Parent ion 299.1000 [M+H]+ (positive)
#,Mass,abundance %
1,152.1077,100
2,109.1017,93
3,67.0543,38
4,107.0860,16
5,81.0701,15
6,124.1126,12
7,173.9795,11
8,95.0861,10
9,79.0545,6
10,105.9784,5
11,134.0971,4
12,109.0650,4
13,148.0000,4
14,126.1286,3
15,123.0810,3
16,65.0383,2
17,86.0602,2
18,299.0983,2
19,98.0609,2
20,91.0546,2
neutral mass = 298.0922
formula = C12H18N4OS2
fragments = 152.1077 C9H14NO+, 109.1017 C8H13+, 107.0860 C8H11+, 81.0701 C6H9+, 67.0543 C5H7+
smiles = CSc1nsc(NC(=O)N2CCC3CCCCC32)n1
instrument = Bruker timsTOF Pro 2
collision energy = 40 eV
ccs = 170.0
